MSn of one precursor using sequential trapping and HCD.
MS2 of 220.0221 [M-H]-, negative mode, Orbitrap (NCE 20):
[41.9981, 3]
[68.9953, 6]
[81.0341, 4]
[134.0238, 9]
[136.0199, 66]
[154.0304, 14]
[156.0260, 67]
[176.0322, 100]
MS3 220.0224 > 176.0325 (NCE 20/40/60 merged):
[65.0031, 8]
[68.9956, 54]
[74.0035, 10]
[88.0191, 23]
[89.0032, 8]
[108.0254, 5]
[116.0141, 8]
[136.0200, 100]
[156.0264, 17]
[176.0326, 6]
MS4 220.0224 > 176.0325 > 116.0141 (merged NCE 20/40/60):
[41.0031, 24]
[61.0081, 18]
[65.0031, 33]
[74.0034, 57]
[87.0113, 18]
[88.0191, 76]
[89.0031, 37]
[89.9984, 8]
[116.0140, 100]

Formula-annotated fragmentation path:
C8H5F3NO3- -(CO2)-> C7H5F3NO- -(F3H3)-> C7H2NO-
{"formula": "C8H6F3NO3", "smiles": "O=C(O)c1cccn(CC(F)(F)F)c1=O"}
